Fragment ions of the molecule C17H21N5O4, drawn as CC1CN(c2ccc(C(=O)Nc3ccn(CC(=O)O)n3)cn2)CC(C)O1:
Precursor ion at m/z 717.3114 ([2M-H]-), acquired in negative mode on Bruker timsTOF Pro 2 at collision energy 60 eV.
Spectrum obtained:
strong (>30%): 234.126 [C12H16N3O2-]
medium (5-30%): 235.125 259.121
CCS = 262.6
